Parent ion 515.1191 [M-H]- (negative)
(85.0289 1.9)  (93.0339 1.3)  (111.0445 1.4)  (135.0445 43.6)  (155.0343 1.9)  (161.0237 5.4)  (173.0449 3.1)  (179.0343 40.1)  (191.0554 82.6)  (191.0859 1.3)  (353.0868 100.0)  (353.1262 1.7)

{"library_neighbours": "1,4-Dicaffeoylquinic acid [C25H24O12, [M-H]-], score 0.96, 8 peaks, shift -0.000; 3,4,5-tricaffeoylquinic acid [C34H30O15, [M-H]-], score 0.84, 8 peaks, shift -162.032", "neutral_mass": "516.1268", "formula": "C25H24O12", "fragments": "353.0868 C16H17O9-, 191.0554 C7H11O6-, 179.0343 C9H7O4-, 161.0237 C9H5O3-, 135.0445 C8H7O2-", "class": "Organooxygen compounds / Alcohols and polyols", "name": "Dicaffeoylquinic acid", "smiles": "c1c(C=CC(=O)OC2CC(O)(C(=O)O)CC(OC(=O)C=Cc3ccc(O)c(O)c3)C2O)ccc(O)c1O", "reported_from": "Ipomoea batatas, Solidago canadensis, Pyrus communis, among others", "instrument": "Orbitrap ID-X", "collision_energy": "NCE 20/30/60 merged"}
